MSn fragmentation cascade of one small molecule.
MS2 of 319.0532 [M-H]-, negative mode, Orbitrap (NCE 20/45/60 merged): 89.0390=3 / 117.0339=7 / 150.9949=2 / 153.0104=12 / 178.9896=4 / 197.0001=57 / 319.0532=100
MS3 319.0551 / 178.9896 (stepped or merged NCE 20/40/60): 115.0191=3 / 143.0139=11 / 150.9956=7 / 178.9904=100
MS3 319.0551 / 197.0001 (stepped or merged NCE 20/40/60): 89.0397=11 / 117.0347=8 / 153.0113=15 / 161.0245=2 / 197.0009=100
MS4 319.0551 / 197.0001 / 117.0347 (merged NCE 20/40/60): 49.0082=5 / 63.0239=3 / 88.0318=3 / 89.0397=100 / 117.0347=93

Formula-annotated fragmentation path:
C17H13ClFO3-, minus C8H9FO gives C9H4ClO2-
C17H13ClFO3-, minus C8H7F gives C9H6ClO3-, minus CHClO2 gives C8H5O-
{"formula": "C17H14ClFO3", "name": "(E)-4-FLUOROPHENETHYL 3-(4-CHLORO-3-HYDROXYPHENYL)ACRYLATE", "smiles": "O=C(C=Cc1ccc(Cl)c(O)c1)OCCc1ccc(F)cc1"}
